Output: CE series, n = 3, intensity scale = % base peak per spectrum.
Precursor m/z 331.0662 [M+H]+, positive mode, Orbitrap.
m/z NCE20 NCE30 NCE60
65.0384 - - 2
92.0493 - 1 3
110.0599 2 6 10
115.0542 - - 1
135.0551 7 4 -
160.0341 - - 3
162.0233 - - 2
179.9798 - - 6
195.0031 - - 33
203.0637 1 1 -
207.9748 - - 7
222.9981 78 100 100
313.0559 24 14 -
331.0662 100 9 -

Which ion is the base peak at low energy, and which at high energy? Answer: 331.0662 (C17H16ClN2OS+) and 222.9981 (C11H8ClOS+), respectively.
- Peak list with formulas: 313.0559 C17H14ClN2S+; 222.9981 C11H8ClOS+; 195.0031 C10H8ClS+
- What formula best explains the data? C17H15ClN2OS
- SMILES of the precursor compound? c1(CNC(=O)c2sc3cc(CC)ccc3c2Cl)ccccn1
